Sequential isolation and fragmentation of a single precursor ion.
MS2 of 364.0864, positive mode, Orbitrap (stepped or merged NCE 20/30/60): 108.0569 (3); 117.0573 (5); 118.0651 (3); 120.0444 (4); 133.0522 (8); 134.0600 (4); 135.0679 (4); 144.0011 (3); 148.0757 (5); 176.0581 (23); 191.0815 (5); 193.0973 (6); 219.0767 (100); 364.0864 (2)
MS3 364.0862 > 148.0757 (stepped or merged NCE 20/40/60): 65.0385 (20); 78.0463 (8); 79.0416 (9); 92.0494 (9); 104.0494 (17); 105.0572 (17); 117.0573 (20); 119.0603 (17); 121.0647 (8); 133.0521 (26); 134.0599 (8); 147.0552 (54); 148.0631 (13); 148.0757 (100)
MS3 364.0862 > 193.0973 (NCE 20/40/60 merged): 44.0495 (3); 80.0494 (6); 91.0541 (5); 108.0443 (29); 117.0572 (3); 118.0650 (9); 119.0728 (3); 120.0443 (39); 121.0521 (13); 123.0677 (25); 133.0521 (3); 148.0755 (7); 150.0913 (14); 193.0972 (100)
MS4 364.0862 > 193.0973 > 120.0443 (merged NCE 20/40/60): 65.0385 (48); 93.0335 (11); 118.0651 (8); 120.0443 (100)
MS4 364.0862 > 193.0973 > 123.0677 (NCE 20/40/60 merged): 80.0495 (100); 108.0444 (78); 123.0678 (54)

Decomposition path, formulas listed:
C17H16ClFN3O3+ -(C8H6ClFN2O2)-> C9H10NO+
C17H16ClFN3O3+ -(C7H3ClFNO)-> C10H13N2O2+ -(C3H7NO)-> C7H6NO+
C17H16ClFN3O3+ -(C7H3ClFNO)-> C10H13N2O2+ -(C3H4NO)-> C7H9NO+
Adduct	[M+H]+
Formula	C17H15ClFN3O3
Smiles	c1(C(=O)Nc2cccc(F)c2Cl)ccc(OC)c(N2CCNC2=O)c1
